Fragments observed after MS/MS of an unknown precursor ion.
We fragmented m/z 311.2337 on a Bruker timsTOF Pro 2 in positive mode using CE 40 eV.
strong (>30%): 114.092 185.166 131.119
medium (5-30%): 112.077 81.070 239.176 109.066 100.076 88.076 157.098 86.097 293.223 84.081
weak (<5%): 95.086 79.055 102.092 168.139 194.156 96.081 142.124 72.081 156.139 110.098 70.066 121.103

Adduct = [M+H]+
Neutral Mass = 310.2256
Precursor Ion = C17H31N2O3+
Formula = C17H30N2O3
Rdbe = 4
Smiles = CN1CCOC(CN(CC2CC2)C(=O)CC2(O)CCCC2)C1
